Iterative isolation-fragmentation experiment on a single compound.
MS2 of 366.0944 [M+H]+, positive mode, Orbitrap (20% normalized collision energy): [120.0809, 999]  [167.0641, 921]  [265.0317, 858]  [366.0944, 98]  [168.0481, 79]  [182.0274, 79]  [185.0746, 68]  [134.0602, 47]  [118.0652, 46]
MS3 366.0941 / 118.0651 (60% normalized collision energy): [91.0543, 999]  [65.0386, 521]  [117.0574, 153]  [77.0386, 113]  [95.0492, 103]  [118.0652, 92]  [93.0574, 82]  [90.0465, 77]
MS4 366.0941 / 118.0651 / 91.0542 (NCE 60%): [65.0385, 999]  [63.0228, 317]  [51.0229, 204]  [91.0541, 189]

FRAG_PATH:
C16H20N3O3S2+, minus C8H12N2O3S2 gives C8H8N+, minus CHN gives C7H7+
Formula	C16H19N3O3S2
Smiles	CCCc1nc(C)c(C(=O)NS(=O)(=O)N2CCc3ccccc32)s1
